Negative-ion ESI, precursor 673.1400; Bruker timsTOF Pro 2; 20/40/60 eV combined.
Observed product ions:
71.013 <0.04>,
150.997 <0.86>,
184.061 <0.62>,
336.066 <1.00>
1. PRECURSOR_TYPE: [2M-H]-
2. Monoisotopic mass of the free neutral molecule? 337.0732
3. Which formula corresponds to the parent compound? C14H15N3O5S
4. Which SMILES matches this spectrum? O=C(O)C1COCCN1C(=O)CCn1cnc2sccc2c1=O
